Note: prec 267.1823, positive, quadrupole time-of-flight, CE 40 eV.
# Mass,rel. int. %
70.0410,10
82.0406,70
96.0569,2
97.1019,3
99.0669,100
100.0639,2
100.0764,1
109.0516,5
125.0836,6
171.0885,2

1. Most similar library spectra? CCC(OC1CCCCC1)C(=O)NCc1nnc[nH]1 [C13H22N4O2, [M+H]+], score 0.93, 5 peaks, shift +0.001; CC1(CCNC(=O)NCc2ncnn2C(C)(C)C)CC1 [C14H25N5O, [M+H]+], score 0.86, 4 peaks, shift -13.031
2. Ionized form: [M+H]+
3. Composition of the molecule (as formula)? C13H22N4O2
4. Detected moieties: amide
5. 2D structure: CC(OC1CCCCCC1)C(=O)NCc1nnc[nH]1
